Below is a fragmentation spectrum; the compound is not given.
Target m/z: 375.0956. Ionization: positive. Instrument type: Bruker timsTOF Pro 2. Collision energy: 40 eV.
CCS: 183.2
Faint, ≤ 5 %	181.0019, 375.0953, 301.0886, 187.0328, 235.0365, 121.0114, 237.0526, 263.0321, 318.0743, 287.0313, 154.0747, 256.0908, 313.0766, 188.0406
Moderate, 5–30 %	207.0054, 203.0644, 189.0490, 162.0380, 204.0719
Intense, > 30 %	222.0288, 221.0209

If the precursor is [M+H]+, then M = 375.0956 - 1.0073 = 374.0883 Da.
Note: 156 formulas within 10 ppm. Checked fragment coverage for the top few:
C14H19N2O8P +1.1 ppm, 100%
C19H13F3N2O3 +1.3 ppm, 100%
C17H10N8O3 +2.0 ppm, 99%
C17H18N4O2S2 +3.2 ppm, 100%
C14H19N2O8P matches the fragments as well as C17H18N4O2S2; still, the formula is C17H18N4O2S2 (+3.2 ppm, RDBE 11).
Can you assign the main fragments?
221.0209 C10H9N2S2+, loss of C7H10N2O2
207.0054 C9H7N2S2+, loss of C8H12N2O2
189.0490 C10H9N2S+, loss of C7H10N2O2S
The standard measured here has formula C17H18N4O2S2 and structure Cc1nc(SCc2cc(=O)n(C)c(=O)n2C)c2c3c(sc2n1)CCC3.
